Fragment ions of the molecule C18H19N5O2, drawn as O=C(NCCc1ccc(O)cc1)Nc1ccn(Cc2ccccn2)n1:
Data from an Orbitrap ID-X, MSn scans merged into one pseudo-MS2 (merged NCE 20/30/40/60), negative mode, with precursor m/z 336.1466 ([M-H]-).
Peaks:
40.0191	2	C2H2N-
41.0143	2	CHN2-
41.9981	21	CNO-
59.0246	5	CH3N2O-
65.0144	2	C3HN2-
67.0300	3	C3H3N2-
81.0329	12	C3H3N3-
93.0346	5	C6H5O-
94.0410	23	C4H4N3-
106.0424	46	C7H6O-
119.0503	51	C8H7O-
136.0766	100	C8H10NO-
162.0555	8	C9H8NO2-
173.0829	12	C9H9N4-
179.0819	3	C9H11N2O2-
336.1464	16	C18H18N5O2-
